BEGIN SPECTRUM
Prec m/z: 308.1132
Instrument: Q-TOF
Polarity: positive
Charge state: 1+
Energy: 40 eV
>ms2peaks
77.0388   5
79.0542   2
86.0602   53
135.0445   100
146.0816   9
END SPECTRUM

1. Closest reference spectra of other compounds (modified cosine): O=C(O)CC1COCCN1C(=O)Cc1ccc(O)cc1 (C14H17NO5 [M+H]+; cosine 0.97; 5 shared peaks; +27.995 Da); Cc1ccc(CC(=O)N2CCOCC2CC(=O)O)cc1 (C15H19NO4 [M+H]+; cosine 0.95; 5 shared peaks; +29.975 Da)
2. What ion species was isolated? [M+H]+
3. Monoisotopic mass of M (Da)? 307.1056
4. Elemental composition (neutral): C15H17NO6
5. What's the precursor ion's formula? C15H18NO6+
6. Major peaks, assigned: 146.0816 C6H12NO3+; 135.0445 C8H7O2+; 86.0602 C4H8NO+
7. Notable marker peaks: 135.0445 = methylenedioxybenzyl or methoxybenzoyl; 77.0388 = phenyl
8. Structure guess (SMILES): O=C(O)CC1COCCN1C(=O)Cc1ccc2c(c1)OCO2
9. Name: 2-{4-[2-(1,3-dioxaindan-5-yl)acetyl]morpholin-3-yl}acetic acid
